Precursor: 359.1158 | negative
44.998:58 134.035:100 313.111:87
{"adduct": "[M+HCOO]-", "candidate_formulas": "C12H20F2O7 (-0.4 ppm), C16H15FN4O2 (-1.0 ppm), C19H14N4O (+2.7 ppm), C11H18F4N4S (-3.9 ppm), C19H22S2 (+4.2 ppm); 26 CHNOPSFCl formulas within 5 ppm", "formula": "C16H15FN4O2", "precursor_ion": "C17H16FN4O4-", "smiles": "O=C(CCn1ccn2nccc2c1=O)NCc1ccc(F)cc1", "name": "N-[(4-fluorophenyl)methyl]-3-{4-oxo-4H,5H-pyrazolo[1,5-a]pyrazin-5-yl}propanamide", "instrument": "Orbitrap ID-X", "collision_energy": "20% (normalized)"}
